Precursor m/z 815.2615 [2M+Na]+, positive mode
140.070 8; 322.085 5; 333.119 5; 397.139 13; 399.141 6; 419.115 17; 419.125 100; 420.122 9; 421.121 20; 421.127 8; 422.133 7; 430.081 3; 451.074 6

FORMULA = C21H21ClN4O2
INSTRUMENT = Bruker timsTOF Pro 2
COLLISION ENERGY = 40 eV
